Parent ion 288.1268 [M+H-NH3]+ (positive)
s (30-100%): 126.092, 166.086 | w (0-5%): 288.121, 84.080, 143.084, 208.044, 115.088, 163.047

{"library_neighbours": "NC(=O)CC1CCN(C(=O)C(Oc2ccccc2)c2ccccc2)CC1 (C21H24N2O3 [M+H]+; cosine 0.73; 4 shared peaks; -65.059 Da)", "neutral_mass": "304.1457", "candidate_formulas": "C11H18F2N6O2 (+0.5 ppm), C13H24N2O4S (+1.3 ppm), C13H22ClFN4O (-1.8 ppm), C16H21ClN4 (+2.0 ppm), C13H21FN2O5 (+8.6 ppm); 29 CHNOPSFCl formulas within 10 ppm", "formula": "C13H24N2O4S", "groups": "amide; sulfone; piperidine", "smiles": "CC(C)CS(=O)(=O)CC(=O)N1CC(C(N)=O)CCC1C", "instrument": "Bruker timsTOF Pro 2", "collision_energy": "20 eV", "ccs": "161.6"}
